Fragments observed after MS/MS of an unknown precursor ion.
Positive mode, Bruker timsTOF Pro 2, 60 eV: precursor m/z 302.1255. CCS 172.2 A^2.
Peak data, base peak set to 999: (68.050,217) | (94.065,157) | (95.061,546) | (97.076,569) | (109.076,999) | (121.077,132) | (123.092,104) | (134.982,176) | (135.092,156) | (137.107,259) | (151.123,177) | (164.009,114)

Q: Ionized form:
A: [M+H]+
Q: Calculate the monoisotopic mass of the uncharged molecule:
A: 301.1173
Q: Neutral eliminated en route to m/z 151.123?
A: C3H3F2N3S
Q: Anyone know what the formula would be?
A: C12H17F2N5S
Q: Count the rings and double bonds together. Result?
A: 6
Q: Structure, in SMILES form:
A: n1c(C(C)(C)C)c(CNc2nnc(C(F)F)s2)cn1C
